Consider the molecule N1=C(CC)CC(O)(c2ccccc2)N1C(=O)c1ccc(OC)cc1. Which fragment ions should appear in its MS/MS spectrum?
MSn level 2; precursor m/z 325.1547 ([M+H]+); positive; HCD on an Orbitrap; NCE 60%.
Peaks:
# HIGH (>30%)
135.0438
# MID (5-30%)
95.0489 / 105.0332 / 105.0444 / 125.0595
# LOW (<5%)
79.0540 / 92.0254 / 145.0759 / 173.1072
